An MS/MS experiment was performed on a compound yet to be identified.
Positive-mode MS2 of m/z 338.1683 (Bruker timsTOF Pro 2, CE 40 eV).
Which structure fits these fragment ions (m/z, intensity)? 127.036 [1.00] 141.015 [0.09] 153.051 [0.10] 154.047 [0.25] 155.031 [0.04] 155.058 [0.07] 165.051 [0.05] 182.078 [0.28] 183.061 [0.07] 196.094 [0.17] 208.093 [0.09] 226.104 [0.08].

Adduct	[M+H]+
Neutral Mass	337.1602
Precursor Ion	C17H22F2N3O2+
Fragments	196.094 C11H12F2N+; 182.078 C10H10F2N+; 154.047 C8H6F2N+; 153.051 C9H7F2+; 127.036 C7H5F2+
Formula	C17H21F2N3O2
Rdbe	8
Groups	amide, secondary amine, nitrile, benzene ring, aryl fluoride
Smiles	CC(NC1CCOC1c1ccc(F)c(F)c1)C(=O)N(C)CCC#N
Name	rac-N-(2-cyanoethyl)-2-{[(2R,3S)-2-(3,4-difluorophenyl)oxolan-3-yl]amino}-N-methylpropanamide
